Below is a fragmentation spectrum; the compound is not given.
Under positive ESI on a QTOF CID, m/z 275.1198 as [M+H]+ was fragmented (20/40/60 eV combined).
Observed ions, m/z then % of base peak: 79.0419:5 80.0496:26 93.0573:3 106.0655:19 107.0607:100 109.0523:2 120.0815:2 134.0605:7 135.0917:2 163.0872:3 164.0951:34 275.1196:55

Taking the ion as [M+H]+, the neutral mass is 275.1198 - 1.0073 = 274.1125 Da.
10 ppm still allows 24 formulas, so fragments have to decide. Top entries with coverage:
C8H15FN8S +0.3 ppm, 100%
C12H16F2N2O3 -1.4 ppm, 100%
C15H15FN2O2 +2.8 ppm, 100%
C15H18N2OS -5.3 ppm, 100%
C18H14N2O +7.0 ppm, 100%
Explained-intensity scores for C15H15FN2O2 and C18H14N2O are indistinguishable; the molecular formula is C15H15FN2O2 (+2.8 ppm, RDBE 9).
Annotated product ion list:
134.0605 C8H8NO+, loss of C7H8FNO
107.0607 C6H7N2+, loss of C9H9FO2
80.0496 C5H6N+, loss of C10H10FNO2
79.0419 C5H5N+, loss of C10H11FNO2
Interpreted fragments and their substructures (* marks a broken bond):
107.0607 *NCc1ccncc1
80.0496 *c1ccncc1
79.0419 *c1ccncc1
It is 2-(4-fluorophenoxy)-N-[(pyridin-4-yl)methyl]propanamide, C15H15FN2O2; SMILES string CC(Oc1ccc(F)cc1)C(=O)NCc1ccncc1.
